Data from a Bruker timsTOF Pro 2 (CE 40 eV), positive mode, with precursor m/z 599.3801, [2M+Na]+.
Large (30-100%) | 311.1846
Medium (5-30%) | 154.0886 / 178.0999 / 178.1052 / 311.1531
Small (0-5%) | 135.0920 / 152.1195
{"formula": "C16H24N4O", "smiles": "Cn1cc(C2CCN(C(=O)NCC3(C4CC4)CC3)C2)cn1"}
